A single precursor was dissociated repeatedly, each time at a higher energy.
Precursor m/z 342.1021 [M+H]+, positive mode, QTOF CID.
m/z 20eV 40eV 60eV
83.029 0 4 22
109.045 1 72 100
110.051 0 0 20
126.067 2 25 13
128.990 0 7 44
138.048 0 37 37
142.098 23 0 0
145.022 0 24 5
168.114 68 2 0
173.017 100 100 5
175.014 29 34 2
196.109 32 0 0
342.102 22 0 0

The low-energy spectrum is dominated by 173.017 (C8H7ClFO+), the high-energy spectrum by 109.045 (C7H6F+).
{"fragments": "173.017 C8H7ClFO+; 145.022 C7H7ClF+; 142.098 C6H12N3O+; 128.990 C6H3ClF+; 126.067 C5H8N3O+; 109.045 C7H6F+; 83.029 C5H4F+", "formula": "C15H17ClFN3O3", "smiles": "CCc1noc(CN(C)C(=O)C(C)Oc2ccc(F)cc2Cl)n1"}
